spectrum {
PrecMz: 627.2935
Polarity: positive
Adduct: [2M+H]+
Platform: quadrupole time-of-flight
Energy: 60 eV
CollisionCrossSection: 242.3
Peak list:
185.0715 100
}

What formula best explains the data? C17H19N3O3. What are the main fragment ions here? 185.0715 C11H9N2O+. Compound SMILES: Cc1ccn(-c2ccc(C(=O)N3CCCC3CC(=O)O)cc2)n1.
